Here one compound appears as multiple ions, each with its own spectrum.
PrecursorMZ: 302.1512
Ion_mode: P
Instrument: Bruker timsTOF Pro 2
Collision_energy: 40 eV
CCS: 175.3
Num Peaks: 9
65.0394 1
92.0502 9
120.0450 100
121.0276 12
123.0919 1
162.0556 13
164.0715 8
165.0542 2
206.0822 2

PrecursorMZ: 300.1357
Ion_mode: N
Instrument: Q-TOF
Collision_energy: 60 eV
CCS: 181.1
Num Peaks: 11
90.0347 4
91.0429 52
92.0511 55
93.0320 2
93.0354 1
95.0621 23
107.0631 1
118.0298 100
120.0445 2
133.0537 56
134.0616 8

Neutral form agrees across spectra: 301.1439 from 302.1512 as [M+H]+, 301.1430 from 300.1357 as [M-H]-.
Q: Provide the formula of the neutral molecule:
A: C16H19N3O3
Q: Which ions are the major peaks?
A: from the [M+H]+ precursor, 164.0715 C9H10NO2+, 162.0556 C9H8NO2+, 121.0276 C7H5O2+, 120.0450 C7H6NO+, 92.0502 C6H6N+
Q: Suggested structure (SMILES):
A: CC(=O)Nc1ccc(C(=O)OCCn2nc(C)cc2C)cc1
